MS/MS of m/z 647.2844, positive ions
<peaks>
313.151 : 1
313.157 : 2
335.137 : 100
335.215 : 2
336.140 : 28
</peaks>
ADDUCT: [2M+Na]+
FORMULA: C18H20N2O3
FRAGMENTS: 335.137 C18H20N2NaO3+
RDBE: 10
INSTRUMENT: Bruker timsTOF Pro 2
COLLISION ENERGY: 20 eV
CCS: 233.6
